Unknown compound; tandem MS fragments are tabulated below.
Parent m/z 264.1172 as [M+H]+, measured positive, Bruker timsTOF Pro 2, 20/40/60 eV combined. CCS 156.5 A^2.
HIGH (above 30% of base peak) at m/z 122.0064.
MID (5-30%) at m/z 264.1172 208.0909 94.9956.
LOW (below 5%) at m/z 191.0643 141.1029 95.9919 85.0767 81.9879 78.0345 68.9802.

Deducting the [M+H]+ adduct from the precursor gives 264.1172 - 1.0073 = 263.1099 Da.
Against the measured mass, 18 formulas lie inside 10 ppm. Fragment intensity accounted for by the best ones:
C10H18FN3O2S -1.7 ppm, 20%
C13H17N3OS +2.6 ppm, 100%
C10H15F2N3O3 +6.7 ppm, 98%
C9H17N3O6 -6.9 ppm, 16%
The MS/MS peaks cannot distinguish C13H17N3OS from C10H15F2N3O3. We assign C13H17N3OS (+2.6 ppm error, RDBE 7).
The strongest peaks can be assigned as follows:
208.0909 C10H14N3S+, loss of C3H4O
122.0064 C6H4NS+, loss of C7H14N2O
94.9956 C5H3S+, loss of C8H15N3O
85.0767 C4H9N2+, loss of C9H9NOS
78.0345 C5H4N+, loss of C8H14N2OS
Name: 5-{[(1-propanoylpyrrolidin-3-yl)amino]methyl}thiophene-3-carbonitrile; Formula: C13H17N3OS; SMILES: CCC(=O)N1CCC(NCc2cc(C#N)cs2)C1
The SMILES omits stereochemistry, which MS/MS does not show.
